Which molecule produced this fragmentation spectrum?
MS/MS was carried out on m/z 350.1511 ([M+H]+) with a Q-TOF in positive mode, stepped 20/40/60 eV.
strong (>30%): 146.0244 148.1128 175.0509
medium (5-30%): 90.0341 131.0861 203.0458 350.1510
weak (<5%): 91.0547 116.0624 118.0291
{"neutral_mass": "349.1426", "precursor_ion": "C20H20N3O3+", "fragments": "203.0458 C10H7N2O3+, 175.0509 C9H7N2O2+, 148.1128 C10H14N+, 146.0244 C8H4NO2+, 131.0861 C10H11+, 91.0547 C7H7+", "diagnostic_ions": "91.0547 = benzyl/tropylium", "formula": "C20H19N3O3", "rdbe": "13", "groups": "amide, benzene ring, pyrimidine", "smiles": "CC1c2ccccc2CCN1C(=O)Cn1c(=O)[nH]c2ccccc2c1=O", "name": "3-[2-(1-methyl-1,2,3,4-tetrahydroisoquinolin-2-yl)-2-oxoethyl]-1,2,3,4-tetrahydroquinazoline-2,4-dione"}
